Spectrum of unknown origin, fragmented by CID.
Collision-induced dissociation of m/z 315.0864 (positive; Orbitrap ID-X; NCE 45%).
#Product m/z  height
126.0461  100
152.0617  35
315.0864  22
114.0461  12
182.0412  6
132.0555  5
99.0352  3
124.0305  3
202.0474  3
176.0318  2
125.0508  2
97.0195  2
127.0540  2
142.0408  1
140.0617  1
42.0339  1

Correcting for [M+H]+, the parent compound comes out at 315.0864 - 1.0073 = 314.0791 Da.
Accurate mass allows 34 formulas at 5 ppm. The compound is C13H10F4N4O (+0.2 ppm, 9 rings plus double bonds).
Main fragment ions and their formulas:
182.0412 C9H6F2NO+, loss of C4H5F2N3
152.0617 C7H7FN3+, loss of C6H4F3NO
132.0555 C7H6N3+, loss of C6H5F4NO
126.0461 C5H5FN3+, loss of C8H6F3NO
124.0305 C5H3FN3+, loss of C8H8F3NO
114.0461 C4H5FN3+, loss of C9H6F3NO
99.0352 C4H4FN2+, loss of C9H7F3N2O
The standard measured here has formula C13H10F4N4O and structure Fc1cncnc1N1CC(Oc2ccnc(C(F)(F)F)c2)C1.
